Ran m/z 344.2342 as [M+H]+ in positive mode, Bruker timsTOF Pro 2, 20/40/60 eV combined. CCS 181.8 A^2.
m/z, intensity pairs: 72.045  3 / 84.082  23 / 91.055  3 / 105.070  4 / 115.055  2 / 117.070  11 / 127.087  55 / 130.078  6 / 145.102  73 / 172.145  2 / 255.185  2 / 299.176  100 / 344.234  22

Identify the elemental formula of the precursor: C20H30N3O2+
Losses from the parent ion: C2H7N (dimethylamine or ethylamine) to 299.176
Based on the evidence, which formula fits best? C20H29N3O2
Count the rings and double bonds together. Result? 8
Assigned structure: CN(C)C(=O)NC1CCCN(C(=O)Cc2ccc3c(c2)CCCC3)C1
